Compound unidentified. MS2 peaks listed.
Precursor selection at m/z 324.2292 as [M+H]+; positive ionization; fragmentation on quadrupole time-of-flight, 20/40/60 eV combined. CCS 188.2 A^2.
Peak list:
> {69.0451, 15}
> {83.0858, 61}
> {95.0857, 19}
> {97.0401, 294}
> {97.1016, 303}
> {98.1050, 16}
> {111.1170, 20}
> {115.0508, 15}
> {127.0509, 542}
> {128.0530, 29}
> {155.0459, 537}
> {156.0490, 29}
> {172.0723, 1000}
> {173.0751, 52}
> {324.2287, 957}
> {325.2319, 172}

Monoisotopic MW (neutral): 323.2209
Assign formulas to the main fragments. 172.0723 C6H10N3O3+; 155.0459 C6H7N2O3+; 127.0509 C5H7N2O2+; 97.1016 C7H13+; 97.0401 C4H5N2O+
Annotate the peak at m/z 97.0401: C4H5N2O+
Which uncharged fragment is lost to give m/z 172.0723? C11H20
Chemical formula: C17H29N3O3
Present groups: amide
Enter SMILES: Cc1noc(COCC(=O)NC2CCCC(C(C)(C)C)CC2)n1
